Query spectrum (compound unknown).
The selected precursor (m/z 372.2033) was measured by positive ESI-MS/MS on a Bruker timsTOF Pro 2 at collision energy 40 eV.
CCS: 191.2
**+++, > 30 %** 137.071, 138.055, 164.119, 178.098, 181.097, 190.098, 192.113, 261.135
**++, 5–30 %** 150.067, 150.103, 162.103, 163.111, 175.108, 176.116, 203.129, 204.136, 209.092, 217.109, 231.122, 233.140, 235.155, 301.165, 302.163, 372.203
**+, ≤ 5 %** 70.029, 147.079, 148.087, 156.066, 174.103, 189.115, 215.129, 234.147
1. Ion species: [M+H]+
2. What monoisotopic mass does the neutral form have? 371.1957
3. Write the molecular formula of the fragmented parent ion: C19H26N5O3+
4. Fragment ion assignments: 261.135 C13H17N4O2+; 192.113 C10H14N3O+; 190.098 C10H12N3O+; 181.097 C9H13N2O2+; 178.098 C9H12N3O+; 164.119 C9H14N3+; 138.055 C7H8NO2+; 137.071 C7H9N2O+
5. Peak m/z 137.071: C7H9N2O+
6. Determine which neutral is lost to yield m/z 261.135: C6H9NO
7. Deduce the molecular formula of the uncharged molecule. C19H25N5O3
8. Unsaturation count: 10
9. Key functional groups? amide, morpholine, pyrrolidine, pyrimidine
10. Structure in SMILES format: CC(C)c1cc(C(=O)N2CCOC(c3ccnc(N4CCCC4)n3)C2)no1
